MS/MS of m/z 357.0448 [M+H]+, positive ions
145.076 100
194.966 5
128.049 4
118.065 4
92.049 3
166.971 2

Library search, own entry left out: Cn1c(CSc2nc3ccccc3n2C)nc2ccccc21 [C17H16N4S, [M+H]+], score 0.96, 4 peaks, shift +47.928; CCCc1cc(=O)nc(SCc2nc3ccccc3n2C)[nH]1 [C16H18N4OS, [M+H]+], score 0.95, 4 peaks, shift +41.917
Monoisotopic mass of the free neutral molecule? 356.0386
State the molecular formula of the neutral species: C18H13ClN2O2S
Which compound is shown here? (1-methyl-1H-benzimidazol-2-yl)methyl 3-chloro-1-benzothiophene-2-carboxylate
SMILES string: Cn1c(COC(=O)c2sc3ccccc3c2Cl)nc2ccccc21
MS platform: Orbitrap ID-X
Energy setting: NCE 60%
